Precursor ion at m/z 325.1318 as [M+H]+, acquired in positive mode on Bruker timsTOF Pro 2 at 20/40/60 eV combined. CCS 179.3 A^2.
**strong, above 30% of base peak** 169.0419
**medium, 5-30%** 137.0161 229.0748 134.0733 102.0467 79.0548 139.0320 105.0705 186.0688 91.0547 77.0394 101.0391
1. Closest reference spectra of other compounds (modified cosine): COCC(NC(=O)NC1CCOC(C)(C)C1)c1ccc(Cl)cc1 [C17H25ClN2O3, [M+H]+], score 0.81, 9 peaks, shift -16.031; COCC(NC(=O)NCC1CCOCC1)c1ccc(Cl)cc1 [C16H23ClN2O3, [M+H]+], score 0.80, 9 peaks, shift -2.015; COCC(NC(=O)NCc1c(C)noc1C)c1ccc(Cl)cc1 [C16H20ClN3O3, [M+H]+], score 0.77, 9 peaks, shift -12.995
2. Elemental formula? C16H21ClN2O3
3. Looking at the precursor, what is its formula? C16H22ClN2O3+
4. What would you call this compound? 1-[1-(4-chlorophenyl)-2-methoxyethyl]-3-[(1S,4R)-4-(hydroxymethyl)cyclopent-2-en-1-yl]urea
5. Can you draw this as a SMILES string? C(=O)(NC1C=CC(CO)C1)NC(COC)c1ccc(Cl)cc1
